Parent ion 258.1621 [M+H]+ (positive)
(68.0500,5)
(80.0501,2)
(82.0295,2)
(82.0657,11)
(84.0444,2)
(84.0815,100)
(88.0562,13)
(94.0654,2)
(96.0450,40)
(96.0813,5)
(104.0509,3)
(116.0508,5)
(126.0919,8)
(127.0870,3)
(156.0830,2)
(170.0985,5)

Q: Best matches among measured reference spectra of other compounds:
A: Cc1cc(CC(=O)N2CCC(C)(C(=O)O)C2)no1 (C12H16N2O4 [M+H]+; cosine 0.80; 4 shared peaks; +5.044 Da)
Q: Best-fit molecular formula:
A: C12H20FN3O2
Q: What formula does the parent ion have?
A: C12H21FN3O2+
Q: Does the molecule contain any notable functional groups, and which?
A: amide, secondary amine, piperidine, pyrrolidine
Q: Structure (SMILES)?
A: CC(=O)NC1CCCN(C(=O)C2(F)CCNC2)C1
Q: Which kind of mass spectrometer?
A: Bruker timsTOF Pro 2
Q: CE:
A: 60 eV
Q: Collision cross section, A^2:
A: 158.1
